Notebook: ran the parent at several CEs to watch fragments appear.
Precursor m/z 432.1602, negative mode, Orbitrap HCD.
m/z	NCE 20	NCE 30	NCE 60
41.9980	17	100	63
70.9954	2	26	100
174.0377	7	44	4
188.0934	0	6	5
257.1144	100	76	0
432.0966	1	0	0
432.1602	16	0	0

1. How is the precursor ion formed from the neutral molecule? [M-H]-
2. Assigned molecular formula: C22H23N7OS
3. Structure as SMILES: Cc1cc(C)n(-c2cc(NCCNC(=O)c3sc(-c4ccccc4)nc3C)ncn2)n1
